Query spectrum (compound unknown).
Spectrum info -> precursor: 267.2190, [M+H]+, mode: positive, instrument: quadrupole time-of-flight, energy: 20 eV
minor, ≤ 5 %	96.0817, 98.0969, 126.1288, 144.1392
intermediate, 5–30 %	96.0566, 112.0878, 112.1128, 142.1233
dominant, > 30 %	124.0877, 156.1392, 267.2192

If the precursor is [M+H]+, then M = 267.2190 - 1.0073 = 266.2117 Da.
Candidate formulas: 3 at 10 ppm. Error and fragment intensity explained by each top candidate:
C11H27FN4O2 -0.3 ppm, 2%
C14H26N4O +4.0 ppm, 100%
C7H23FN10 +9.8 ppm, 41%
Alternative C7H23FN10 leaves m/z 126.1288 unexplained; C14H26N4O annotates it as C8H16N+.
C14H26N4O was retained as the molecular formula: +4.0 ppm, RDBE 4, best fragment agreement.
Main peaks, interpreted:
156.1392 C9H18NO+, loss of C5H9N3
144.1392 C8H18NO+, loss of C6H9N3
142.1233 C8H16NO+, loss of C6H11N3
124.0877 C6H10N3+, loss of C8H17NO
112.1128 C7H14N+, loss of C7H13N3O
112.0878 C5H10N3+, loss of C9H17NO
96.0566 C4H6N3+, loss of C10H21NO
These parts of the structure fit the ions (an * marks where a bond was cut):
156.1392 *CN1C(C)CCCC1CCO
144.1392 *N1C(C)CCCC1CCO
142.1233 *N1C(C)CCCC1CCO
124.0877 *Cc1c(C)nnn1CC
These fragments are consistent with rac-2-[(2R,6R)-1-[(1-ethyl-4-methyl-1H-1,2,3-triazol-5-yl)methyl]-6-methylpiperidin-2-yl]ethan-1-ol, C14H26N4O (CCn1nnc(C)c1CN1C(C)CCCC1CCO).
Stereochemistry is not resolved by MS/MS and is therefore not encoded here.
